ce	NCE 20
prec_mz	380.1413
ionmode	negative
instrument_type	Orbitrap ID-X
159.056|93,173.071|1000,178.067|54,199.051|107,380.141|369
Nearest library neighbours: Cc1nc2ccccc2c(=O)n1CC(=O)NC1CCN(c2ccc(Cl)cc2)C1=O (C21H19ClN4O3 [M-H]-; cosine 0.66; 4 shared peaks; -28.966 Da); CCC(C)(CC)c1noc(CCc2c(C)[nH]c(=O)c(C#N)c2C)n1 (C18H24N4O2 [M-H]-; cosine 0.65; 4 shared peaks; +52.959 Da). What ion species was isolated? [M-H]-. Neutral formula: C21H20FN3O3. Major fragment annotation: 199.051 C11H7N2O2-; 173.071 C10H9N2O-; 159.056 C9H7N2O-. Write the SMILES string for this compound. COc1cc2c(cc1F)CCC2NC(=O)Cn1c(C)nc2ccccc2c1=O.
